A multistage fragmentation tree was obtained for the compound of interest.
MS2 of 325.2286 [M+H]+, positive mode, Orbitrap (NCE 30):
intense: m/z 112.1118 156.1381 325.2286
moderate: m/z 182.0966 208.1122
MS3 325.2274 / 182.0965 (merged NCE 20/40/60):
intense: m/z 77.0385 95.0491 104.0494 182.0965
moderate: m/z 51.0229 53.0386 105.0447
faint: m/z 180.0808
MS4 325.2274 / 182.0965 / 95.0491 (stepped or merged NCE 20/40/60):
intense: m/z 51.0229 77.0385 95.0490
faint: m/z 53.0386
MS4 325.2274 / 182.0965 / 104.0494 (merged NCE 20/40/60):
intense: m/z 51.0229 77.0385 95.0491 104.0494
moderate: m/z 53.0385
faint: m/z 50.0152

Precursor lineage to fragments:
C21H29N2O+, minus C8H17NO gives C13H12N+, minus C6H6 gives C7H6N+
1. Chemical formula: C21H28N2O
2. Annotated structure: c1cccc(N(CC(O)CN2CCCCCC2)c2ccccc2)c1
